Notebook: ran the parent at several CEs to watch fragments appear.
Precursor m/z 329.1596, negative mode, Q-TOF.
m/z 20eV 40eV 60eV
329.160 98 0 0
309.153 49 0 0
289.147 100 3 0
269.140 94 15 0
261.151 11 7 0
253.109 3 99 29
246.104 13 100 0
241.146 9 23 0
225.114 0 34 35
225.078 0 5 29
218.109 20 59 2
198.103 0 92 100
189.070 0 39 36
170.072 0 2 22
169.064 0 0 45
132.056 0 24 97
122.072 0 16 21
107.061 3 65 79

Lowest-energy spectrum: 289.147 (C15H18FN4O-) on top. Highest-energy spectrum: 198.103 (C12H12N3-) on top.
adduct	[M-H]-
fragments	309.153 C15H19F2N4O-, 289.147 C15H18FN4O-, 269.140 C15H17N4O-, 261.151 C14H18FN4-, 246.104 C13H13FN3O-, 241.146 C14H17N4-, 225.114 C13H13N4-, 198.103 C12H12N3-
formula	C15H21F3N4O
smiles	CCn1nc(NC(=O)C2CN(C)CC2C(F)(F)F)cc1C1CC1
name	(3S,4S)-N-(5-cyclopropyl-1-ethyl-1H-pyrazol-3-yl)-1-methyl-4-(trifluoromethyl)pyrrolidine-3-carboxamide
